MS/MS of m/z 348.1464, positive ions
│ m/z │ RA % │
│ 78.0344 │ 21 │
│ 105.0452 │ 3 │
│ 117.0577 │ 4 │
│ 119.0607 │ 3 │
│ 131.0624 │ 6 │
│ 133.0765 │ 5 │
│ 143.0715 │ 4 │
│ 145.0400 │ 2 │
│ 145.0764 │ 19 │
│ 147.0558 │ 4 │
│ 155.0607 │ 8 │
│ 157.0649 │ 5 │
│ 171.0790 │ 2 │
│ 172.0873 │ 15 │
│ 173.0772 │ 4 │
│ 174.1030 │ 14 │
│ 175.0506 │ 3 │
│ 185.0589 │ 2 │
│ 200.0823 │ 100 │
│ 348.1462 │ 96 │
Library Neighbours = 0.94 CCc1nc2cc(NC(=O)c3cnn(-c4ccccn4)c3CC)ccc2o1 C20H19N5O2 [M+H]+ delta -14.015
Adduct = [M+H]+
Formula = C19H17N5O2
Precursor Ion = C19H18N5O2+
Fragments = 200.0823 C11H10N3O+, 172.0873 C10H10N3+, 78.0344 C5H4N+
Groups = amide; benzene ring; pyridine; pyrazole
Smiles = CCc1c(C(=O)Nc2ccc3nc(C)oc3c2)cnn1-c1ccccn1
Instrument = Bruker timsTOF Pro 2
Collision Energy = stepped 20/40/60 eV
Ccs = 189.8
